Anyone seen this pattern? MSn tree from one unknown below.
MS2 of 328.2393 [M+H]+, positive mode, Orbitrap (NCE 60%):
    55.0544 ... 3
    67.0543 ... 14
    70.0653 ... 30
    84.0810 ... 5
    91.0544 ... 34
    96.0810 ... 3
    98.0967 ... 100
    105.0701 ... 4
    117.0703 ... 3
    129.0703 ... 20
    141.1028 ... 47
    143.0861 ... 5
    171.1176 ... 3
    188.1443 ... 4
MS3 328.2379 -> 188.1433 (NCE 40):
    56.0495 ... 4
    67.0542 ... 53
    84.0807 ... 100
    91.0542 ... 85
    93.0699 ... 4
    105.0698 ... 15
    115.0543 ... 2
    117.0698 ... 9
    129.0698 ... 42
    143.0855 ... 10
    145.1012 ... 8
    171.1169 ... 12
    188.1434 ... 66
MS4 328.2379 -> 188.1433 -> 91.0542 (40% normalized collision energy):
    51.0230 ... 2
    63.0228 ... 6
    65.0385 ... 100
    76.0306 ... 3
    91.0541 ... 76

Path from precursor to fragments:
C20H30N3O+ -(C7H12N2O)-> C13H18N+ -(C6H11N)-> C7H7+
Formula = C20H29N3O
Smiles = CN1CCCC(NC(=O)N2C3CCC2CC(c2ccccc2)C3)C1
